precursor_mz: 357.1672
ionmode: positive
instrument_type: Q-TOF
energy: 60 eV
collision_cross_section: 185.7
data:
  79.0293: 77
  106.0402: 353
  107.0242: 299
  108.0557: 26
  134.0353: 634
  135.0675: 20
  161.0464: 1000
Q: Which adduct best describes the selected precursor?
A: [M+H]+
Q: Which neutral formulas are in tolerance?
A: C16H28Cl2F2N2 (+0.5 ppm), C17H20N6O3 (+0.7 ppm), C12H23F3N6OS (-1.9 ppm), C16H27F3O3S (-9.5 ppm); 68 CHNOPSFCl formulas within 10 ppm
Q: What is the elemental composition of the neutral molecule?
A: C17H20N6O3
Q: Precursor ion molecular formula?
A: C17H21N6O3+
Q: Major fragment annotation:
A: 161.0464 C7H5N4O+; 107.0242 C5H3N2O+; 79.0293 C4H3N2+
Q: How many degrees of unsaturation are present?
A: 11
Q: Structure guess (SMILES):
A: COCCn1cc(C2OCCC2C(=O)Nc2ccc3nncn3c2)cn1
